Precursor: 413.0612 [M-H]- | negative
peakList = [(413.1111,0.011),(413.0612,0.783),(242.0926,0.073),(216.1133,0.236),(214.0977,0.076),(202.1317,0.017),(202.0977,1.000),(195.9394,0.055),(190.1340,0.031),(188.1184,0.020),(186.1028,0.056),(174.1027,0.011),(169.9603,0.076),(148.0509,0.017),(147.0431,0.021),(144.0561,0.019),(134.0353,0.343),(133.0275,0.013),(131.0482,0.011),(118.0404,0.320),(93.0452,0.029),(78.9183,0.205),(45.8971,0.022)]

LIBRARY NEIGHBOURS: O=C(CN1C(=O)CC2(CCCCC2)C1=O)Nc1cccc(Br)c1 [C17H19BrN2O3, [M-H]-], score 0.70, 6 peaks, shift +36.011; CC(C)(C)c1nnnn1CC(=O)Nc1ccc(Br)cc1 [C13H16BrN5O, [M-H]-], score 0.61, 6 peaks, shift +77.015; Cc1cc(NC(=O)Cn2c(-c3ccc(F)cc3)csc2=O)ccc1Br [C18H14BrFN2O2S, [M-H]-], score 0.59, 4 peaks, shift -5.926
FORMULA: C19H19BrN4O2
SMILES: O=C(Cn1c(=O)n(C2CCCC2)c2ncccc21)Nc1ccc(Br)cc1
NAME: N-(4-BROMOPHENYL)-2-{3-CYCLOPENTYL-2-OXO-1H,2H,3H-IMIDAZO[4,5-B]PYRIDIN-1-YL}ACETAMIDE
INSTRUMENT: Orbitrap ID-X
COLLISION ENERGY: NCE 20/45/60 merged
